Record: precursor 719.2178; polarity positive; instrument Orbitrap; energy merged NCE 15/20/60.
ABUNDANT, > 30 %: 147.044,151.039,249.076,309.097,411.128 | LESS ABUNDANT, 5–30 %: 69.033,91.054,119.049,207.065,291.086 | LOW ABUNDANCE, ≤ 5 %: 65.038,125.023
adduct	[M+H]+
neutral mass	718.2109
precursor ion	C34H39O17+
fragments	411.128 C19H23O10+; 309.097 C15H17O7+; 291.086 C15H15O6+; 249.076 C13H13O5+; 151.039 C8H7O3+; 147.044 C9H7O2+; 119.049 C8H7O+; 91.054 C7H7+
diagnostic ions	147.044 = coumaroyl acylium; 91.054 = benzyl/tropylium
formula	C34H38O17
rdbe	16
class	Organic oxygen compounds > Organooxygen compounds
groups	ester; phenol; alcohol; methoxy; glycoside; benzene ring
smiles	COc1cc(-c2c(C)cc(OC3OC(CO)C(O)C(O)C3O)cc2OC2OC(CO)C(O)C(O)C2OC(=O)C=Cc2ccc(O)cc2)oc(=O)c1
name	Aloenin B
reported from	Aloe vera, Aloe ferox and 2 more
